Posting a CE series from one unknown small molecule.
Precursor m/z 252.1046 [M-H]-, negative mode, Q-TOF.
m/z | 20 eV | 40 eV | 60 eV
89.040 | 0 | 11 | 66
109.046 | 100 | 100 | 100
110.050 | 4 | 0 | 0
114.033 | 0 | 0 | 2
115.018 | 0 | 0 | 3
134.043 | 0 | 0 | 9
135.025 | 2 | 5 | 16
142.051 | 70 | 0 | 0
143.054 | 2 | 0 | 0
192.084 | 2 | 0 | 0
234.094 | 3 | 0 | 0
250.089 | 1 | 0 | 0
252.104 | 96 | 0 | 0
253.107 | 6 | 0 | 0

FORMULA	C13H16FNO3
SMILES	O=C(Cc1cccc(F)c1)NC1(CO)CCOC1
NAME	2-(3-fluorophenyl)-N-[3-(hydroxymethyl)oxolan-3-yl]acetamide
